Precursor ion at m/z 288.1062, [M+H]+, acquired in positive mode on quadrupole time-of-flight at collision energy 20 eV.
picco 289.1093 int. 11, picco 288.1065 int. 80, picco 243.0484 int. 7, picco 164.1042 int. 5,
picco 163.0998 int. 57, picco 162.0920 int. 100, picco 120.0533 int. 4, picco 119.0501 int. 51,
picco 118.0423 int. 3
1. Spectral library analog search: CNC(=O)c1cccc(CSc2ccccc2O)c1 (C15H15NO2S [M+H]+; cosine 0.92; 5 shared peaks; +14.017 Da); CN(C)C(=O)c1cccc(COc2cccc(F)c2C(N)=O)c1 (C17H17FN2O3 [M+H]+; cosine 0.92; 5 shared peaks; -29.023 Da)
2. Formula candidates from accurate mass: C16H17NO2S (+3.2 ppm), C11H18ClN5S (+6.2 ppm), C8H14ClN9O (-7.2 ppm); 30 CHNOPSFCl formulas within 10 ppm
3. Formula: C16H17NO2S
4. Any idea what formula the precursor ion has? C16H18NO2S+
5. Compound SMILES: CN(C)C(=O)c1cccc(CSc2ccc(O)cc2)c1
